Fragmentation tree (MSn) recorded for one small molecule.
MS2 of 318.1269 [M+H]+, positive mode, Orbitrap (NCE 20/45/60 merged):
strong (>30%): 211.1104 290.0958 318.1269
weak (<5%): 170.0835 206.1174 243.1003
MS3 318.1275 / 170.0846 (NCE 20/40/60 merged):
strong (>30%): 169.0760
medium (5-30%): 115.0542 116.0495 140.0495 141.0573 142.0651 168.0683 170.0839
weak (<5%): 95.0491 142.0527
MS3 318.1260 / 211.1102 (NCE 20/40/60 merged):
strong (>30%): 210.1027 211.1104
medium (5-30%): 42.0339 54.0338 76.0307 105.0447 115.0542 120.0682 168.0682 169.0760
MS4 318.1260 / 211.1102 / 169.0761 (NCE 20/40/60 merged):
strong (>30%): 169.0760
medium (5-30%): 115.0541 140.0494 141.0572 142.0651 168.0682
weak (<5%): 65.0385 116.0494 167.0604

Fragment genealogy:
C16H20N3O2S+, minus C3H7O2S gives C13H13N3+, minus C2H4N gives C11H9N2+
Formula	C16H19N3O2S
Smiles	Cc1nc(Nc2ccc(S(C)(=O)=O)cc2)cc(C2CCC2)n1
Name	6-cyclobutyl-N-(4-methanesulfonylphenyl)-2-methylpyrimidin-4-amine
